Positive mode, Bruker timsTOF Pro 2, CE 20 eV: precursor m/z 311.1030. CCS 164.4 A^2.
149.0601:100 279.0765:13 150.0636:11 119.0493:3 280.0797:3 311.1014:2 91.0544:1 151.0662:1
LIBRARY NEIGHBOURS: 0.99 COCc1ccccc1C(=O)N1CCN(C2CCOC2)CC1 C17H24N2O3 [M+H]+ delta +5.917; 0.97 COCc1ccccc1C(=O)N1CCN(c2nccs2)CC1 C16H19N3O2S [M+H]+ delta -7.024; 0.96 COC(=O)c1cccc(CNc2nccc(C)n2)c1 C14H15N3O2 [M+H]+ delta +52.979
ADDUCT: [M+H]+
FORMULA: C17H14N2O4
FRAGMENTS: 279.0765 C16H11N2O3+; 149.0601 C9H9O2+; 119.0493 C8H7O+
NEUTRAL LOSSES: CH4O (methanol) to 279.0765
SMILES: COC(=O)c1ccccc1COc1ccccc1-c1nnco1
